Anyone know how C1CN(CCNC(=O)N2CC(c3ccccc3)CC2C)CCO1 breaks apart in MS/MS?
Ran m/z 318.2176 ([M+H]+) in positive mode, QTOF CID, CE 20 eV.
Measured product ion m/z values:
157.098 100 C7H13N2O2+
318.219 75 C18H28N3O2+
231.150 58 C14H19N2O+
162.128 55 C11H16N+
Collision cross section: 183.6
